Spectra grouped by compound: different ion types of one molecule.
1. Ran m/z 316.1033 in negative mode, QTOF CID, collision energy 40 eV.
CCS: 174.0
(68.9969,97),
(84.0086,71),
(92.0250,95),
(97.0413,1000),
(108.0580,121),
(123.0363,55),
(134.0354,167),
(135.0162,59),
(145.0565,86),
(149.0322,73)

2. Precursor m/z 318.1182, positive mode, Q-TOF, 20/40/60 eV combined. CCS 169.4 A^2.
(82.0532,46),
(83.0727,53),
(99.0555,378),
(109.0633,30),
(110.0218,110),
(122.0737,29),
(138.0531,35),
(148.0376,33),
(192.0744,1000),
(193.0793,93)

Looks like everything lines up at 317.1106 from 316.1033 as [M-H]-, 317.1109 from 318.1182 as [M+H]+ neutral.
1. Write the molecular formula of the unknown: C12H14F3N5O2
2. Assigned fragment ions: from the [M-H]- precursor, 149.0322 C5H4F3N2-; 134.0354 C6H4N3O-; 97.0413 C4H5N2O-; 92.0250 C4H2N3-; 68.9969 CF3-
3. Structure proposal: Cc1cc(NC(=O)C(C)Nc2cnn(CC(F)(F)F)c2)on1
